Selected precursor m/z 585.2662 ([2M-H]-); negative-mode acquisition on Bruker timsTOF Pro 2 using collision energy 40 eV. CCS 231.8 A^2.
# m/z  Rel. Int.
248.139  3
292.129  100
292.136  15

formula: C14H19N3O4
precursor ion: C28H37N6O8-
fragments: 292.129 C14H18N3O4-
smiles: C(=O)(c1ccn(C2CCCC2)n1)N1CCOC(C(=O)O)C1
name: 4-(1-cyclopentyl-1H-pyrazole-3-carbonyl)morpholine-2-carboxylic acid
